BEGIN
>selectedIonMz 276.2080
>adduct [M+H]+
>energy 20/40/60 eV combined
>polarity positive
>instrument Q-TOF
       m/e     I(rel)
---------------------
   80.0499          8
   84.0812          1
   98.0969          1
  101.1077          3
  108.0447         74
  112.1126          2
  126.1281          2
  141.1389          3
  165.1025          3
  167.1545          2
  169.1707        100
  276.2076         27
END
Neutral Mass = 275.1998
Formula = C16H25N3O
Fragments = 169.1707 C10H21N2+; 108.0447 C6H6NO+; 80.0499 C5H6N+
Smiles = Cc1c[nH]cc1C(=O)N1CCCN(CC2CCC2)CC1
Name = 1-(cyclobutylmethyl)-4-(4-methyl-1H-pyrrole-3-carbonyl)-1,4-diazepane
